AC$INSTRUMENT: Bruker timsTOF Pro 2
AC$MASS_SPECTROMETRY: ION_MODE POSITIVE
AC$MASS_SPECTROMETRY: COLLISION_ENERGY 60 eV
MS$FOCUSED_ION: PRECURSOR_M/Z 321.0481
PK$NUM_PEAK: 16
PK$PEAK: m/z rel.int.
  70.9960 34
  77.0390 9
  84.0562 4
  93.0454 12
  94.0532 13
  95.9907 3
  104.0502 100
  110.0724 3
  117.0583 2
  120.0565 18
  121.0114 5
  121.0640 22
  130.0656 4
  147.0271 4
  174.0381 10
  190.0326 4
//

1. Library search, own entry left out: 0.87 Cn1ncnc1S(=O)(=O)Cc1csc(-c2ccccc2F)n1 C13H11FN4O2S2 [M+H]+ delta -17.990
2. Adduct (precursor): [M+H]+
3. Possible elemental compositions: C10H13N2O8P (-0.4 ppm), C13H12N4O2S2 (+2.0 ppm), C10H5FN8O4 (-3.0 ppm), C18H9FN2OS (-3.6 ppm), C11H13ClF4O4 (-9.5 ppm); 99 CHNOPSFCl formulas within 10 ppm
4. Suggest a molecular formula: C13H12N4O2S2
5. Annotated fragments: 174.0381 C10H8NS+, 84.0562 C3H6N3+, 77.0390 C6H5+
6. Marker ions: 77.0390 = phenyl
7. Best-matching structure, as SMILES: Cn1cnnc1S(=O)(=O)Cc1csc(-c2ccccc2)n1
